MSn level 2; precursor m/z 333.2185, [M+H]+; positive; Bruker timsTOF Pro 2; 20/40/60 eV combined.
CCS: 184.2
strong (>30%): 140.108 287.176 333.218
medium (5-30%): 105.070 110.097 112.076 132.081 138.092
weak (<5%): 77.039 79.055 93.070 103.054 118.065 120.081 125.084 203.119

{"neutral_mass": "332.2100", "precursor_ion": "C19H29N2O3+", "fragments": "287.176 C17H23N2O2+; 140.108 C8H14NO+; 105.070 C8H9+", "neutral_losses": "C2H6O (ethanol) to 287.176", "diagnostic_ions": "77.039 = phenyl", "formula": "C19H28N2O3", "rdbe": "7", "groups": "amide, tertiary amine, benzene ring, morpholine", "smiles": "C(OCC)c1ccccc1CNC(=O)CN1CCOC2(CCC2)C1"}
